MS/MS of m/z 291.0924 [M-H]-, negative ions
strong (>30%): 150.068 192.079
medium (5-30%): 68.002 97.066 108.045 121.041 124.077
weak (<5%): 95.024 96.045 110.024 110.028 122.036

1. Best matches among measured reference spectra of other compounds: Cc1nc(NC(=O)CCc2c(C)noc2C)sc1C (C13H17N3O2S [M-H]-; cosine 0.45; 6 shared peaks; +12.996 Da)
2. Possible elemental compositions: C13H16N4O2S (+1.0 ppm), C8H11F3N8O (-3.8 ppm), C8H17ClN8S (+3.9 ppm), C8H16F4N4OS (+5.4 ppm); 39 CHNOPSFCl formulas within 10 ppm
3. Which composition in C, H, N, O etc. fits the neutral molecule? C13H16N4O2S
4. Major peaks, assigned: 124.077 C7H10NO-, 121.041 C6H5N2O-, 108.045 C6H6NO-
5. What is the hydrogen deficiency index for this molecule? 8
6. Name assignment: 3-acetyl-N-(3-cyclopropyl-1,2,4-thiadiazol-5-yl)-3-azabicyclo[3.1.0]hexane-1-carboxamide
7. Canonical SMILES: CC(=O)N1CC2CC2(C(=O)Nc2nc(C3CC3)ns2)C1
8. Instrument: Bruker timsTOF Pro 2
9. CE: 60 eV
10. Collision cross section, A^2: 174.7
